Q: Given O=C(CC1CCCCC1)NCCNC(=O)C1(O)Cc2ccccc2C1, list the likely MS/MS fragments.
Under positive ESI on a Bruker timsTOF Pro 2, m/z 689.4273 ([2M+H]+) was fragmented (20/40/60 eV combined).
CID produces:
345.219 100 C20H29N2O3+
204.102 26 C12H14NO2+
211.144 23 C11H19N2O2+
221.130 22
87.055 17 C3H7N2O+
203.120 15 C12H15N2O+
185.166 10 C10H21N2O+
125.097 6 C8H13O+
168.137 5 C10H18NO+
143.050 5 C10H7O+
166.050 4 C8H8NO3+
97.100 3 C7H13+
Collision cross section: 288.9
